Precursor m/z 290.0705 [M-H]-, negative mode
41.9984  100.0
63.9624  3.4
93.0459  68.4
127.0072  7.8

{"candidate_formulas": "C14H14ClN3O2 (+1.1 ppm), C12H10FN5O3 (+3.5 ppm), C9H15Cl2N7 (+4.0 ppm), C12H13N5O2S (-4.2 ppm); 19 CHNOPSFCl formulas within 5 ppm", "formula": "C14H14ClN3O2", "precursor_ion": "C14H13ClN3O2-", "name": "5-(4-CHLORO-2-METHOXYBENZOYL)-4,5,6,7-TETRAHYDRO-1H-IMIDAZO[4,5-C]PYRIDINE", "smiles": "COc1cc(Cl)ccc1C(=O)N1CCc2nc[nH]c2C1", "instrument": "Orbitrap ID-X", "collision_energy": "60% (normalized)"}
